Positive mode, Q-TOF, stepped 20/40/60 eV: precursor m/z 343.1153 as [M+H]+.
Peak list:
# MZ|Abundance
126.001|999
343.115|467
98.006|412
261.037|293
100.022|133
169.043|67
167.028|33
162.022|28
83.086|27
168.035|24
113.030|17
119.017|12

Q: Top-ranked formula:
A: C15H22N2O3S2
Q: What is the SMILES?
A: Cc1ncc(C(=O)N(C2CCCCC2)C2CCS(=O)(=O)C2)s1
